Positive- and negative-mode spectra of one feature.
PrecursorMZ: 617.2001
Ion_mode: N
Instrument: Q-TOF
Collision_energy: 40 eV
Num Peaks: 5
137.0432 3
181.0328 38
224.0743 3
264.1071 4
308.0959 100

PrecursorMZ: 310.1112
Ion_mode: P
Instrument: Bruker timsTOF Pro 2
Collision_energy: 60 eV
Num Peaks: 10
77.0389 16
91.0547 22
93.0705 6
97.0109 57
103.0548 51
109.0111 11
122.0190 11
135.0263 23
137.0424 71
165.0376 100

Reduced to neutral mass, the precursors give 309.1037 from 617.2001 as [2M-H]-, 309.1039 from 310.1112 as [M+H]+.
FORMULA: C15H19NO4S
FRAGMENTS: from the [M+H]+ precursor, 165.0376 C9H9OS+; 137.0424 C8H9S+; 135.0263 C8H7S+; 97.0109 C5H5S+; 77.0389 C6H5+
SMILES: C1CCc2c(C(=O)N3CCOC(CC(=O)O)C3)csc2C1
NAME: 2-[4-(4,5,6,7-tetrahydro-1-benzothiophene-3-carbonyl)morpholin-2-yl]acetic acid
